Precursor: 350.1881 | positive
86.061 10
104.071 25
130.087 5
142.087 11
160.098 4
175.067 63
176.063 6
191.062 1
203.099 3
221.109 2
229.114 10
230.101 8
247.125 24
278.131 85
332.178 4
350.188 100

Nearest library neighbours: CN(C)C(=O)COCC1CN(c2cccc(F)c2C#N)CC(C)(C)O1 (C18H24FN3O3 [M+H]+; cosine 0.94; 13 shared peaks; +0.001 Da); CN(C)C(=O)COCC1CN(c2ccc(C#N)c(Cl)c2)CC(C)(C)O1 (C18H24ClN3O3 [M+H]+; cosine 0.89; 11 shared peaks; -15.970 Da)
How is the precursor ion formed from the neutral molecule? [M+H]+
What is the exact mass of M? 349.1802
Formulas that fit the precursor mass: C18H24FN3O3 (+1.9 ppm), C12H25FN7O2P (+4.8 ppm), C21H23N3O2 (+5.1 ppm), C18H24F5N (-5.9 ppm), C16H32NO3PS (-9.2 ppm); 39 CHNOPSFCl formulas within 10 ppm
State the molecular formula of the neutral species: C18H24FN3O3
Which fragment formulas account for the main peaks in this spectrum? 278.131 C14H17FN3O2+, 175.067 C10H8FN2+, 104.071 C4H10NO2+
Can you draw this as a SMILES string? CN(C)C(=O)COCC1CN(c2ccc(F)cc2C#N)CC(C)(C)O1
Give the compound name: 2-{[4-(2-cyano-4-fluorophenyl)-6,6-dimethylmorpholin-2-yl]methoxy}-N,N-dimethylacetamide
Which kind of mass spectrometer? Bruker timsTOF Pro 2
Collision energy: 20 eV
CCS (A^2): 176.6
